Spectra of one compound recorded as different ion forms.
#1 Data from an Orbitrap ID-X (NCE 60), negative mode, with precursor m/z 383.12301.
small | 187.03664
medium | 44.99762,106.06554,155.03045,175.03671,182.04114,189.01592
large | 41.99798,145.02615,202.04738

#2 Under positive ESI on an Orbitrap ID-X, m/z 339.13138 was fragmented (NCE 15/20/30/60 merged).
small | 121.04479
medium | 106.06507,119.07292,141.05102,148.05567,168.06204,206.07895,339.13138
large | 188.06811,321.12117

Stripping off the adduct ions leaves 338.1248 from 383.12301 as [M+HCOO]-, 338.1241 from 339.13138 as [M+H]+.
FORMULA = C17H17F3N2O2
FRAGMENTS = from the [M+H]+ precursor, 321.12117 C17H16F3N2O+; 188.06811 C9H9F3N+; 168.06204 C9H8F2N+; 141.05102 C8H7F2+; 119.07292 C8H9N+
SMILES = Cc1ccc(NC(=O)NCC(O)c2ccc(C(F)(F)F)cc2)cc1
